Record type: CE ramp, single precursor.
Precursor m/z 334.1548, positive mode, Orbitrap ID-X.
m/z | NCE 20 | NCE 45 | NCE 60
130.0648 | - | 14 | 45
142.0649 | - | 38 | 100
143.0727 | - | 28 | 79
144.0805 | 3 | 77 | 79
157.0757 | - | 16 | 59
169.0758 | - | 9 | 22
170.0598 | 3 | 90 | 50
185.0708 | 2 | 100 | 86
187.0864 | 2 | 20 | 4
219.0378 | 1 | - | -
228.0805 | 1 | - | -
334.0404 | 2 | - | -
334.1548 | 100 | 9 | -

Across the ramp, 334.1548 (C20H20N3O2+) is the base peak at the low end and 142.0649 (C10H8N+) at the high end.
Note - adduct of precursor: [M+H]+. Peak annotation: 187.0864 C11H11N2O+; 185.0708 C11H9N2O+; 170.0598 C11H8NO+; 169.0758 C11H9N2+; 157.0757 C10H9N2+; 144.0805 C10H10N+; 143.0727 C10H9N+; 142.0649 C10H8N+. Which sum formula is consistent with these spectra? C20H19N3O2. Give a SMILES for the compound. CCOc1ccccc1C=NNC(=O)c1cc2ccccc2nc1C.
